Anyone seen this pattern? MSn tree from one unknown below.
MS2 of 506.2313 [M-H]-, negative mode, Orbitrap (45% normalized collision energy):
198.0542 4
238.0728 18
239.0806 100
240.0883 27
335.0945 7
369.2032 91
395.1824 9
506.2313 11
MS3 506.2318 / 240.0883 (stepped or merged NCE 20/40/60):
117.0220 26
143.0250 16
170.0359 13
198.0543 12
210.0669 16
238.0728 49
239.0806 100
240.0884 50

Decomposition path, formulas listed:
C26H29FN7O3-, minus C14H19FN2O2 gives C12H10N5O-
Formula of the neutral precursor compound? C26H30FN7O3
Identified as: barasertib-HQPA
Which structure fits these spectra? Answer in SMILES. CCN(CCO)CCCOc1ccc2c(Nc3cc(CC(=O)Nc4cccc(F)c4)[nH]n3)ncnc2c1
